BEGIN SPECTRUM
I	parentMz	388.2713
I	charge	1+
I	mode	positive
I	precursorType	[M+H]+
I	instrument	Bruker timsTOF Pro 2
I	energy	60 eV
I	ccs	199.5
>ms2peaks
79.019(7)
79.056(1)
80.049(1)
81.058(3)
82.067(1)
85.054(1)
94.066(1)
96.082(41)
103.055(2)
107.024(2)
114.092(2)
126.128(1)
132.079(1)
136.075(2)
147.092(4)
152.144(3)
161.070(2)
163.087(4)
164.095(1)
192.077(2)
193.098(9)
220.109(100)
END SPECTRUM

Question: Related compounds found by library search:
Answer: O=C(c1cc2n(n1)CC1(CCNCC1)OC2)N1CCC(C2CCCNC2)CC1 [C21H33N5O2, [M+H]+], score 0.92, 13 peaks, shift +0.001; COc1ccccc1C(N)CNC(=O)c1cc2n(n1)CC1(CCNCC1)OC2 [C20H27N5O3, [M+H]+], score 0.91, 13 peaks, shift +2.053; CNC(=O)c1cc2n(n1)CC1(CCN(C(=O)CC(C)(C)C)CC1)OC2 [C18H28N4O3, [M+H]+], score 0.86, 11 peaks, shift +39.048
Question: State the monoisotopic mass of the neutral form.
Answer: 387.2634
Question: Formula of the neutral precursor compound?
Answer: C21H33N5O2
Question: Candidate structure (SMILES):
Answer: CC1(C)CNC1C1CCN(C(=O)c2cc3n(n2)CC2(CCNCC2)OC3)CC1
